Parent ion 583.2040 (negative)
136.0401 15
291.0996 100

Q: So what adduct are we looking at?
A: [2M-H]-
Q: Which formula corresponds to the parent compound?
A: C14H16N2O5
Q: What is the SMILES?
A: NC(=O)c1ccc(OCC(=O)N2CCCC2C(=O)O)cc1
Q: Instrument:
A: Bruker timsTOF Pro 2
Q: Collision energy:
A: 20 eV
Q: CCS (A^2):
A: 223.0
